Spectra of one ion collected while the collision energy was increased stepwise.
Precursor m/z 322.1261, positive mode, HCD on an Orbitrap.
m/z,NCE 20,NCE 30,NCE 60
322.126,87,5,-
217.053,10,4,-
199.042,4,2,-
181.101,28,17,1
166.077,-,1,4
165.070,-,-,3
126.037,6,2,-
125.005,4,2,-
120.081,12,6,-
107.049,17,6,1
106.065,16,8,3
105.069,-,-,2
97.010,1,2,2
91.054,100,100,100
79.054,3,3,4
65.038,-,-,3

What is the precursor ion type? [M+H]+. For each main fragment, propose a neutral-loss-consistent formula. 181.101 C14H13+; 120.081 C8H10N+; 106.065 C7H8N+; 91.054 C7H7+. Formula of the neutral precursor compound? C20H19NOS. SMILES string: O=C(Cc1cccs1)N(Cc1ccccc1)Cc1ccccc1.
